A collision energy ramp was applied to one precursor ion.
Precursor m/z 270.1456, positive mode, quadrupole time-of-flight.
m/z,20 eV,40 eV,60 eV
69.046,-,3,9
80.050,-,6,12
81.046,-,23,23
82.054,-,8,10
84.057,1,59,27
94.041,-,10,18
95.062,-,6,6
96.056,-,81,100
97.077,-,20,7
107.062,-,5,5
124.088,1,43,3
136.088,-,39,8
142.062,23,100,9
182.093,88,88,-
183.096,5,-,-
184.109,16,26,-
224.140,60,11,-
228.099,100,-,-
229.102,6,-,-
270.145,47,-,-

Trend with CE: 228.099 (C9H14N3O4+) dominant early, 96.056 (C4H6N3+) dominant late.
Adduct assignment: [M+H]+
Major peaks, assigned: 228.099 C9H14N3O4+, 224.140 C11H18N3O2+, 184.109 C8H14N3O2+, 182.093 C8H12N3O2+, 142.062 C5H8N3O2+, 136.088 C7H10N3+, 124.088 C6H10N3+, 97.077 C5H9N2+
Suggest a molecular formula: C12H19N3O4
Inferred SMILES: CC(C)OCC(=O)Nc1cnn(C(C)(C)C(=O)O)c1
